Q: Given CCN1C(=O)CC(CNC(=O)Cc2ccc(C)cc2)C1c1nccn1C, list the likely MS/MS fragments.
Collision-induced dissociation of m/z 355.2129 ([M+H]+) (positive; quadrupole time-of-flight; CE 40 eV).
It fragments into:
83.0610(16) / 96.0448(13) / 105.0703(4) / 112.0765(2) / 121.0765(6) / 124.0762(100) / 133.0768(5) / 135.0923(2) / 149.0717(19) / 161.0715(6) / 178.0982(18) / 194.1295(9) / 206.1302(8) / 310.1565(4)
